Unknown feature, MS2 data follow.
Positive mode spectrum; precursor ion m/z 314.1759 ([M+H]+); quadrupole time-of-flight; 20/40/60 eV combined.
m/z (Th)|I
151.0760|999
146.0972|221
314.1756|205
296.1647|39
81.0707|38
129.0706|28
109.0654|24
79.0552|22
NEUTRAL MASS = 313.1678
PRECURSOR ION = C19H24NO3+
FRAGMENTS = 296.1647 C19H22NO2+; 151.0760 C9H11O2+; 146.0972 C10H12N+; 81.0707 C6H9+
NEUTRAL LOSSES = H2O (water) to 296.1647
FORMULA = C19H23NO3
RDBE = 9
GROUPS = amide; alcohol; benzene ring; furan
NAME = {2-[2-methyl-5-(propan-2-yl)furan-3-carbonyl]-1,2,3,4-tetrahydroisoquinolin-1-yl}methanol
SMILES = C(C)(C)c1cc(C(=O)N2CCc3ccccc3C2CO)c(C)o1
